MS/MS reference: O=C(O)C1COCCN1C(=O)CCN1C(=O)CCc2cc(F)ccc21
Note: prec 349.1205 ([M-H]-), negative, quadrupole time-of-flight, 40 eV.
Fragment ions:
over 30%: 164.0523 [C9H7FNO-]
5 to 30%: 71.0141 [C3H3O2-]; 162.0363 [C9H5FNO-]
up to 5%: 130.0512 [C5H8NO3-]; 142.0302 [C9H4NO-]; 146.0414 [C9H5FN-]; 162.0560
CCS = 177.2
